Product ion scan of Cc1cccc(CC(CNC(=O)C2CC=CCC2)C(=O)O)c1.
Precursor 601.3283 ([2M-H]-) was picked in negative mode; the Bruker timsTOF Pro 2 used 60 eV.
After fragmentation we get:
MAJOR (> 30 %) at m/z 124.0763 [C7H10NO-],300.1619 [C18H22NO3-].
MODERATE (5–30 %) at m/z 163.0751 [C10H11O2-],192.1015 [C11H14NO2-].
CCS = 250.0
